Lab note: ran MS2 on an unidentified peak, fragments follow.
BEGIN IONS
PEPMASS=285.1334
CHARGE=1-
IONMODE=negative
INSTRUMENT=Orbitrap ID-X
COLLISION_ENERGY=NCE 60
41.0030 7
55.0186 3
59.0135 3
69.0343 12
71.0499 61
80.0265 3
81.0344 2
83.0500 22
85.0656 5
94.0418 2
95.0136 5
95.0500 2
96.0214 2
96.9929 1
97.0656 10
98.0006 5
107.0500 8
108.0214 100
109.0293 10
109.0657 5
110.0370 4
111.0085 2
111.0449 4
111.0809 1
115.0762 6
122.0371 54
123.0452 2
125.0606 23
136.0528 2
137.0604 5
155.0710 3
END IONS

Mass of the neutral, [M-H]- basis: 285.1334 + 1.0073 = 286.1407 Da
11 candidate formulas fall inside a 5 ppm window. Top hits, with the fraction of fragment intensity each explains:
C15H23FO2S +1.4 ppm, 96%
C8H15FN10O -2.6 ppm, 38%
C14H22O6 -3.4 ppm, 99%
Discriminating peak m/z 98.0006: C14H22O6 explains as C4H2O3-; C15H23FO2S has no candidate.
C14H22O6 was retained as the molecular formula: -3.4 ppm, RDBE 4, best fragment agreement.
Identify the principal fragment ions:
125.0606 C7H9O2-, loss of C7H12O4
122.0371 C7H6O2-, loss of C7H15O4
108.0214 C6H4O2-, loss of C8H17O4
83.0500 C5H7O-, loss of C9H14O5
71.0499 C4H7O-, loss of C10H14O5
State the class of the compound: Fatty Acyls / Fatty alcohols
Output: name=methyl 2-ethyl-4-[(3R,4R,5S)-5-hydroxy-4,5-dimethyl-2-oxooxolan-3-yl]-2-methyl-3-oxobutanoate; formula=C14H22O6; smiles=CCC(C)(C(=O)CC1C(=O)OC(C)(O)C1C)C(=O)OC
